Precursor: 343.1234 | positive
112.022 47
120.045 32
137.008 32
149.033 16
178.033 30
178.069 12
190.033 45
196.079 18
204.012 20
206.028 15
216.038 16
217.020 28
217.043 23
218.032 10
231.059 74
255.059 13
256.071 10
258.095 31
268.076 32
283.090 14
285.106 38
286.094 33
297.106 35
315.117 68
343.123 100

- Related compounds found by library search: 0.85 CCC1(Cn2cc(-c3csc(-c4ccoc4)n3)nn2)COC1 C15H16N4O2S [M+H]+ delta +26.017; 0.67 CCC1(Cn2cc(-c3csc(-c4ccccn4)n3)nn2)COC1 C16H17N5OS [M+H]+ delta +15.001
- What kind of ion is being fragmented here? [M+H]+
- MolecularFormula: C17H18N4O2S
- Precursor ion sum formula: C17H19N4O2S+
- Peak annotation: 217.020 C9H5N4OS+; 178.033 C9H8NOS+
- Translate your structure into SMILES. CCC1(Cn2cc(-c3csc(-c4ccccc4O)n3)nn2)COC1
- Substance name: 2-(4-{1-[(3-ethyloxetan-3-yl)methyl]-1H-1,2,3-triazol-4-yl}-1,3-thiazol-2-yl)phenol
- Which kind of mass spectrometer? Bruker timsTOF Pro 2
- CE: stepped 20/40/60 eV
- Collision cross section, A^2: 185.0
